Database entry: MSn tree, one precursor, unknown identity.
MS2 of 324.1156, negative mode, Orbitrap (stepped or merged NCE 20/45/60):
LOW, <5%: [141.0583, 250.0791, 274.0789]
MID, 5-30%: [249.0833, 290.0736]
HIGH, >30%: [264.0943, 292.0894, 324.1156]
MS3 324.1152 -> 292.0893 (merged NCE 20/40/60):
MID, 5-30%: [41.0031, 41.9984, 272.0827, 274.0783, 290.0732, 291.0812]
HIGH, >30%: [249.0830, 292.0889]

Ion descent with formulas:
C18H15FN3O2- -(CH4O)-> C17H11FN3O-
adduct	[M-H]-
formula	C18H16FN3O2
smiles	n1cc(C(=O)OC)c(Nc2cc(F)ccc2C)c2ccc(C)nc12
